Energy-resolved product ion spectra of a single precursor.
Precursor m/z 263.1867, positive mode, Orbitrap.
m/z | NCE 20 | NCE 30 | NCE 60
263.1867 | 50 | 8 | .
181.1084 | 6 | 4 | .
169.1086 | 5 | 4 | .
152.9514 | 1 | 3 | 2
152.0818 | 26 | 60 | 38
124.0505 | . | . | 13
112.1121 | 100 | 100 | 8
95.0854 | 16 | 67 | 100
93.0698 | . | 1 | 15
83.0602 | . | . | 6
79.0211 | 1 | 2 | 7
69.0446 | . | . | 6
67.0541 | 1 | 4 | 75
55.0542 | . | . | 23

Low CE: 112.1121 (C7H14N+) most intense. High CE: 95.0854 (C7H11+) most intense.
1. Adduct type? [M+H-H2O]+
2. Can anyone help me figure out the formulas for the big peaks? 152.0818 C7H10N3O+, 124.0505 C5H6N3O+, 112.1121 C7H14N+, 95.0854 C7H11+, 93.0698 C7H9+, 67.0541 C5H7+, 55.0542 C4H7+
3. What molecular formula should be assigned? C14H24N4O2
4. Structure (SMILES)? CCc1nn(C)cc1NC(=O)NCC1(O)CCCCC1
